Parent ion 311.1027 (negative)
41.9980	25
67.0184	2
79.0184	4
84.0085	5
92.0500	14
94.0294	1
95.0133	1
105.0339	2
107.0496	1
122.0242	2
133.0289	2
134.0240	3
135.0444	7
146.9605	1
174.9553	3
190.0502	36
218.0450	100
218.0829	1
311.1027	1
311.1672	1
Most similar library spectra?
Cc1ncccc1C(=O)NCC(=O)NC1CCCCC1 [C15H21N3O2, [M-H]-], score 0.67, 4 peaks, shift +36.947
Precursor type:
[M-H]-
Candidate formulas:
C12H17ClN6O2 (-0.6 ppm), C17H16N2O4 (-3.3 ppm), C15H15F3N2O2 (+4.5 ppm); 27 CHNOPSFCl formulas within 5 ppm
What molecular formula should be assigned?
C17H16N2O4
What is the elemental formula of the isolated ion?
C17H15N2O4-
Fragment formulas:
218.0450 C11H8NO4-; 190.0502 C10H8NO3-; 135.0444 C8H7O2-; 92.0500 C6H6N-; 41.9980 CNO-
Report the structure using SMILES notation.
O=C(NCC(O)c1ccc(-c2ccco2)o1)Nc1ccccc1
Which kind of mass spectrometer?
Orbitrap ID-X
Which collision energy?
merged NCE 15/20/60
